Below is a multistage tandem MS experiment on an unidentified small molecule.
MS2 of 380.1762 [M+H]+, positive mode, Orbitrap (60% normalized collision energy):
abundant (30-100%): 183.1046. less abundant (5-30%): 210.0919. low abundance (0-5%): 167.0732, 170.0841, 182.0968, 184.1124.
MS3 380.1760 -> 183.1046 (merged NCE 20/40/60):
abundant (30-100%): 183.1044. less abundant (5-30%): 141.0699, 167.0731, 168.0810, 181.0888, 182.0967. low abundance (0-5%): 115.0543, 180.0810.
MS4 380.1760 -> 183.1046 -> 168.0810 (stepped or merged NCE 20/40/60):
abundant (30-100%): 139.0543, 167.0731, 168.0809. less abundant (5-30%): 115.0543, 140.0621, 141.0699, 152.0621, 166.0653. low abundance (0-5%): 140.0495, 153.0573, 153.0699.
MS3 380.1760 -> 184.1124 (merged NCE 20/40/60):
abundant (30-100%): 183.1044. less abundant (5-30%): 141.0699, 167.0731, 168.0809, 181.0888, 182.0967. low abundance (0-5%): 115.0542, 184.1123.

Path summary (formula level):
C25H22N3O+ -(C12H9N2O)-> C13H13N+ -(CH3)-> C12H10N+
C25H22N3O+ -(C12H8N2O)-> C13H14N+
Molecular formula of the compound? C25H21N3O
2D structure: c1cnc(C)cc1-c1ccc(CC(=O)Nc2ccc(-c3cccnc3)cc2)cc1
Compound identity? Wnt-C59
